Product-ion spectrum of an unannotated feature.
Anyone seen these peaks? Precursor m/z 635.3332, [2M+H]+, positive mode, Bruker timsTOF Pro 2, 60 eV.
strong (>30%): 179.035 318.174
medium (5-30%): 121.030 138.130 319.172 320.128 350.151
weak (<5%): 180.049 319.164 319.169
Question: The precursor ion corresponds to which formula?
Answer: C36H47N2O8+
Question: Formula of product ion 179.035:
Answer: C9H7O4+
Question: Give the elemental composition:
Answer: C18H23NO4
Question: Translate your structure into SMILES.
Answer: C1CCC(CC=CC)CN1C(=O)c1ccc(OCC(=O)O)cc1
Question: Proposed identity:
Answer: 2-{4-[3-(but-2-en-1-yl)piperidine-1-carbonyl]phenoxy}acetic acid
